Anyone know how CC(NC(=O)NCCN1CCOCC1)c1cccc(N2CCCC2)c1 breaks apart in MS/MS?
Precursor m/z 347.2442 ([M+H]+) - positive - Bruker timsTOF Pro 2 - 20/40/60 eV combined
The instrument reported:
	70.065|3 "C4H8N+"
	87.056|13 "C3H7N2O+"
	105.070|3 "C8H9+"
	114.092|30 "C6H12NO+"
	130.066|3 "C9H8N+"
	131.118|18 "C6H15N2O+"
	132.081|8 "C9H10N+"
	146.097|2 "C10H12N+"
	157.098|29 "C7H13N2O2+"
	172.113|17 "C12H14N+"
	174.129|100 "C12H16N+"
	191.155|6 "C12H19N2+"
	260.176|5 "C15H22N3O+"
	347.245|49 "C19H31N4O2+"
